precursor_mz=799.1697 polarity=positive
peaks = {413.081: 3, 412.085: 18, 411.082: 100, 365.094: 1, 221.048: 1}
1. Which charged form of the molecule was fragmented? [2M+Na]+
2. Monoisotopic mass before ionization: 388.0915
3. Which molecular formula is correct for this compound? C19H20N2O3S2
4. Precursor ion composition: C38H40N4NaO6S4+
5. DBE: 11
6. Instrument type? Bruker timsTOF Pro 2
7. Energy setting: 20/40/60 eV combined
8. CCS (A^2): 268.2
